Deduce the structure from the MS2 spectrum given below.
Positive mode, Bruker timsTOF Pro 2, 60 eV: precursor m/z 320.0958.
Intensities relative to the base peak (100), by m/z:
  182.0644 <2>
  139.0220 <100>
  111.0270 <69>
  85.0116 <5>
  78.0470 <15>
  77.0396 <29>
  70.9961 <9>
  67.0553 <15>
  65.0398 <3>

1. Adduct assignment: [M+H]+
2. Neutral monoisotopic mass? 319.0878
3. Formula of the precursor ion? C16H18NO4S+
4. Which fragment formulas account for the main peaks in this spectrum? 139.0220 C7H7OS+; 111.0270 C6H7S+; 77.0396 C6H5+
5. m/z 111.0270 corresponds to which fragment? C6H7S+
6. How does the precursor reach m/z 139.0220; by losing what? C9H11NO3
7. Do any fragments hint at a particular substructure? 77.0396 = phenyl
8. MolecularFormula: C16H17NO4S
9. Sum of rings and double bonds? 9
10. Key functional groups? carboxylic acid, amide, benzene ring, thiophene
11. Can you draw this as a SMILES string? O(CCNC(=O)c1cc(C)sc1C)c1ccc(C(=O)O)cc1
